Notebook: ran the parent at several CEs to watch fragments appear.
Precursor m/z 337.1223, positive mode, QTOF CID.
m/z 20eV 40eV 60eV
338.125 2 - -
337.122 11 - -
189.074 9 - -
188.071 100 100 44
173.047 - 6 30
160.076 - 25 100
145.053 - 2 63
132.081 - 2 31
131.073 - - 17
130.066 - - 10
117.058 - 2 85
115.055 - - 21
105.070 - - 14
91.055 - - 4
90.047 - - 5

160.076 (C10H10NO+) becomes the base peak at high energy, while 188.071 (C11H10NO2+) holds that role at low energy.
Q: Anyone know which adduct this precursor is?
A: [M+H]+
Q: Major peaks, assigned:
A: 188.071 C11H10NO2+; 173.047 C10H7NO2+; 160.076 C10H10NO+; 145.053 C9H7NO+; 132.081 C9H10N+; 131.073 C9H9N+; 117.058 C8H7N+; 115.055 C9H7+
Q: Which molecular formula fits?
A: C16H20N2O4S
Q: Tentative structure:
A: CC1(C)C(=O)Nc2ccc(C(=O)N3CCC(S(C)(=O)=O)C3)cc21
